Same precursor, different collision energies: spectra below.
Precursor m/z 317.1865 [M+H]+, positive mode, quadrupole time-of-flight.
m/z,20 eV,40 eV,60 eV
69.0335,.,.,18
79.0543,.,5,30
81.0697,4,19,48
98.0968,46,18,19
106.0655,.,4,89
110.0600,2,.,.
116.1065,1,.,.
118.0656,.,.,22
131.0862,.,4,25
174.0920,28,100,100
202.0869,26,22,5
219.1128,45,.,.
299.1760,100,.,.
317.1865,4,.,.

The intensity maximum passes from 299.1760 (C18H23N2O2+) at low energy to 174.0920 (C11H12NO+) at high energy.
fragments: 299.1760 C18H23N2O2+, 219.1128 C12H15N2O2+, 202.0869 C12H12NO2+, 174.0920 C11H12NO+, 131.0862 C10H11+, 118.0656 C8H8N+, 106.0655 C7H8N+, 98.0968 C6H12N+
formula: C18H24N2O3
smiles: O=C(Cc1ccc(N2CCCC2=O)cc1)NC1CCC(O)CC1
